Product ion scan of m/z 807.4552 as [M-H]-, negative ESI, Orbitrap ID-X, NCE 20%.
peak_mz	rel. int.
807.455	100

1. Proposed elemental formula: C43H68O14
2. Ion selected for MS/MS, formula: C43H67O14-
